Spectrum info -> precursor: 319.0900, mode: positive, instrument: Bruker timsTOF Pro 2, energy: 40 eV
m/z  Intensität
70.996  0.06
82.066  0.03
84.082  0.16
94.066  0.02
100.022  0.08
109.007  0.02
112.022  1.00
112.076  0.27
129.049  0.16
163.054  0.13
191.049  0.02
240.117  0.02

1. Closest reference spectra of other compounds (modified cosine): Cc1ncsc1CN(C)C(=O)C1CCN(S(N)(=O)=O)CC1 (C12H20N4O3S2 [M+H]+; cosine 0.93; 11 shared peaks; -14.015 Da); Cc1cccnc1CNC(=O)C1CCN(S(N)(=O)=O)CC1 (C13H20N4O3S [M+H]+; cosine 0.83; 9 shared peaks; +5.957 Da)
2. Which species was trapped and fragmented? [M+H]+
3. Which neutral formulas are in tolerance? C11H15F5N2OS (+0.6 ppm), C11H24ClO4PS (+1.8 ppm), C11H18N4O3S2 (+2.2 ppm), C11H21ClFO5P (+8.8 ppm), C9H18O12 (+9.1 ppm); 74 CHNOPSFCl formulas within 10 ppm
4. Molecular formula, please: C11H18N4O3S2
5. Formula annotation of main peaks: 163.054 C5H11N2O2S+, 129.049 C5H9N2S+, 112.076 C6H10NO+, 112.022 C5H6NS+, 84.082 C5H10N+
6. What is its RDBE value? 5
7. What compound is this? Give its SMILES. Cc1ncc(CNC(=O)C2CCN(S(N)(=O)=O)CC2)s1
